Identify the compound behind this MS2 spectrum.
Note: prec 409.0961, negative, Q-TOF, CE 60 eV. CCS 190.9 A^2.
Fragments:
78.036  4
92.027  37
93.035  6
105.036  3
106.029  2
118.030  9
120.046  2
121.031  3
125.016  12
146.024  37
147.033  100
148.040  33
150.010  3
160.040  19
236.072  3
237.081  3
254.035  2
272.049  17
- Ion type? [M-H]-
- Which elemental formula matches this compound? C22H19ClN2O4
- Give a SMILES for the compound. O=C(NC(Cc1cccc(Cl)c1)C(=O)O)c1cccc(OCc2cccnc2)c1
